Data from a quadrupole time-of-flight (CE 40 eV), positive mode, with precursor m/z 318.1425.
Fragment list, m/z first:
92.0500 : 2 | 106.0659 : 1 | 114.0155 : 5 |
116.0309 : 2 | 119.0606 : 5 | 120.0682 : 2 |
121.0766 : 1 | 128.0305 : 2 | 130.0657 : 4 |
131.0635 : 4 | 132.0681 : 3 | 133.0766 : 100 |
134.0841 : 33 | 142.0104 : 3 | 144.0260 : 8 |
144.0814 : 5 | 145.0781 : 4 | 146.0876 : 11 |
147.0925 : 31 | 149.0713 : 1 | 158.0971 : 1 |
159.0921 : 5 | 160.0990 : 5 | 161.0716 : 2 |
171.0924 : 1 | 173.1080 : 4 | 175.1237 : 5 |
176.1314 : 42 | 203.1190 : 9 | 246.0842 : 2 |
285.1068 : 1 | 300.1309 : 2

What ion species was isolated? [M+H]+
Empirical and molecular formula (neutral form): C17H17F2N3O
Which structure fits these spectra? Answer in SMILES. CC1CN(C)c2ccccc2N(C(=O)c2ncc(F)cc2F)C1
